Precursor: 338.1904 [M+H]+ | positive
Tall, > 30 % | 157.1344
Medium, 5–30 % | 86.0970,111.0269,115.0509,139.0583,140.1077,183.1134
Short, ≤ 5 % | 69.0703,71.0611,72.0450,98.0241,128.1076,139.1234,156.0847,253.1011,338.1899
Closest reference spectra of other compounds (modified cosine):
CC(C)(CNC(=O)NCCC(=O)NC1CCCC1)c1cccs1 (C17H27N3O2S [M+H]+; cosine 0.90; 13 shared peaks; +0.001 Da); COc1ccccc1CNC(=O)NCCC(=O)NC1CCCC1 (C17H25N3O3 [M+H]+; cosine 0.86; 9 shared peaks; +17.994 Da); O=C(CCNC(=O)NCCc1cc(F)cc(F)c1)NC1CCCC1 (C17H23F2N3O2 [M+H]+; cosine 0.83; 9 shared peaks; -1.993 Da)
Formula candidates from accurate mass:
C15H21F2N7 (+1.4 ppm), C17H27N3O2S (+2.2 ppm), C19H25F2NO2 (-6.6 ppm); 30 CHNOPSFCl formulas within 10 ppm
What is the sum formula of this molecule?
C17H27N3O2S
Annotate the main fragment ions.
183.1134 C9H15N2O2+; 157.1344 C8H17N2O+; 156.0847 C8H14NS+; 140.1077 C8H14NO+; 139.0583 C8H11S+; 115.0509 C4H7N2O2+; 111.0269 C6H7S+; 86.0970 C5H12N+
Annotation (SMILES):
Cc1ccc(CC(C)NC(=O)NCCC(=O)NC2CCCC2)s1
Which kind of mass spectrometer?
Bruker timsTOF Pro 2
Energy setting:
stepped 20/40/60 eV
CCS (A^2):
183.9
